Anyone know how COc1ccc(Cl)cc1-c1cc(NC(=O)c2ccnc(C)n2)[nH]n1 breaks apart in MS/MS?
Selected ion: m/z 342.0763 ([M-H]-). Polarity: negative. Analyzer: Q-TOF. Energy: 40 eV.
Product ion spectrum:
| M/Z | intensity |
| --- | --- |
| 178.006 | 27 |
| 233.001 | 999 |
| 234.008 | 887 |
| 248.023 | 372 |
| 326.045 | 28 |
